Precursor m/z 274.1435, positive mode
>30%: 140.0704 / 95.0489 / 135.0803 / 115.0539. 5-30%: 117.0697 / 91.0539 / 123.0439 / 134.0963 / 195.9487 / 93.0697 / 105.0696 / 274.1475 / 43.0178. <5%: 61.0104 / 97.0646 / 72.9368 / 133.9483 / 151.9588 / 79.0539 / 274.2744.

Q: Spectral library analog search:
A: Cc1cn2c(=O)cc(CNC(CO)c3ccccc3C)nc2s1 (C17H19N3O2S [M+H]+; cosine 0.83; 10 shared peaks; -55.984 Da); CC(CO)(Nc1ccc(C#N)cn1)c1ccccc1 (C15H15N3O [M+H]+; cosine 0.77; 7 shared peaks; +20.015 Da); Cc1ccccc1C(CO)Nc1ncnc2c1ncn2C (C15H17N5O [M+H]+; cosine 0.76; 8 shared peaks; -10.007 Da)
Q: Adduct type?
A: [M+H]+
Q: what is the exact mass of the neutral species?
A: 273.1365
Q: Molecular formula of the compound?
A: C16H19NO3
Q: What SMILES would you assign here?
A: Cc1ccc(CC(=O)NC(CO)c2ccccc2C)o1
Q: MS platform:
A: Orbitrap ID-X
Q: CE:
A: merged NCE 15/20/60
